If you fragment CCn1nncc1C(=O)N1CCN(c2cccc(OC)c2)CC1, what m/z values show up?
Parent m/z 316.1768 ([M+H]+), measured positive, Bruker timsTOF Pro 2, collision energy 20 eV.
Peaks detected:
m/z 316.1773; h 100; assignment C16H22N5O2+
m/z 162.0916; h 22; assignment C10H12NO+
m/z 193.1337; h 22; assignment C11H17N2O+
m/z 219.1135; h 17; assignment C12H15N2O2+
m/z 191.1179; h 12; assignment C11H15N2O+
m/z 215.1181; h 10
m/z 201.1026; h 10; assignment C12H13N2O+
m/z 270.1605; h 8
Ion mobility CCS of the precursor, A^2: 182.4
